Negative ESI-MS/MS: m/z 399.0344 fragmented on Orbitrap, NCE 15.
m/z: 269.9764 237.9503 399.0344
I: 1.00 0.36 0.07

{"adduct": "[M-H]-", "formula": "C19H17BrN2O3", "groups": "ester; amide; methoxy; benzene ring; indole; aryl bromide", "smiles": "COC(=O)C(Cc1c[nH]c2ccccc12)NC(=O)c1ccc(Br)cc1"}
